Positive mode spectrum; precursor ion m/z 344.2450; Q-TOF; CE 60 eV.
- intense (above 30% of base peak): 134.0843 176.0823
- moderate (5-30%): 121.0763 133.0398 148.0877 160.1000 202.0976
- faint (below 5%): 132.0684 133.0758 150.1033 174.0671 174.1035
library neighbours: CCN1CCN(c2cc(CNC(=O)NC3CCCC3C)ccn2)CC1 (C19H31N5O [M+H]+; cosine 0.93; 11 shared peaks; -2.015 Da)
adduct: [M+H]+
neutral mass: 343.2372
formula: C19H29N5O
fragments: 202.0976 C11H12N3O+, 176.0823 C9H10N3O+, 148.0877 C8H10N3+, 134.0843 C8H10N2+, 133.0398 C7H5N2O+
rdbe: 8
smiles: CCN1CCN(c2cc(CNC(=O)NC3C=CCCC3)ccn2)CC1
name: 1-(cyclohex-2-en-1-yl)-3-{[2-(4-ethylpiperazin-1-yl)pyridin-4-yl]methyl}urea
